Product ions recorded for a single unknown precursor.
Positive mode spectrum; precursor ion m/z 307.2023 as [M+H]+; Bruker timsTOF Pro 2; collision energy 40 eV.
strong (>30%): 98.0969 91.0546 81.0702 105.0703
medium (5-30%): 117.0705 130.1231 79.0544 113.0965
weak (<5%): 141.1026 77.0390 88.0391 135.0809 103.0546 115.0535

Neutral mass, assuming [M+H]+: 307.2023 - 1.0073 = 306.1950 Da.
Tolerance 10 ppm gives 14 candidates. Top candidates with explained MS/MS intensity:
C10H26N8OS 0.0 ppm, 56%
C17H26N2O3 +2.2 ppm, 99%
C11H27N6O2P +5.6 ppm, 56%
C15H23FN6 -5.9 ppm, 90%
C10H23FN8O2 +7.3 ppm, 56%
Final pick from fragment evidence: C17H26N2O3, at +2.2 ppm, RDBE 6.
Sub-formulas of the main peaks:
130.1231 C7H16NO+, loss of C10H11NO2
117.0705 C9H9+, loss of C8H18N2O3
105.0703 C8H9+, loss of C9H18N2O3
98.0969 C6H12N+, loss of C11H15NO3
91.0546 C7H7+, loss of C10H20N2O3; benzyl/tropylium
81.0702 C6H9+, loss of C11H18N2O3
79.0544 C6H7+, loss of C11H20N2O3
Putative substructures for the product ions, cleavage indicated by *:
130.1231 *NC1CCCCC1OC
117.0705 *CCC(*)c1ccccc1
105.0703 *CC(*)c1ccccc1
98.0969 *NC1CCCCC1*
The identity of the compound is COC1CCCCC1NC(=O)NC(CCO)c1ccccc1, formula C17H26N2O3.
